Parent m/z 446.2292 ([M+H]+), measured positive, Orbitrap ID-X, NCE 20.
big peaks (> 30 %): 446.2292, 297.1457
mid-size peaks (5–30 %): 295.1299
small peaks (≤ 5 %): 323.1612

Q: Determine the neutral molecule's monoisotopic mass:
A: 445.2226
Q: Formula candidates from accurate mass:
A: C24H27N7O2 (-1.6 ppm), C18H38Cl2FN5S (+2.3 ppm), C18H33Cl2N9 (-3.8 ppm), C13H29F6N7O3 (-3.8 ppm); 63 CHNOPSFCl formulas within 5 ppm
Q: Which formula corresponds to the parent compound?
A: C24H27N7O2
Q: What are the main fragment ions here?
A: 323.1612 C17H19N6O+, 297.1457 C15H17N6O+, 295.1299 C15H15N6O+
Q: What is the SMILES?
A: O(C)c1ccccc1N1CCN(c2nc(Nc3cccc(OC)c3)c3cnn(C)c3n2)CC1
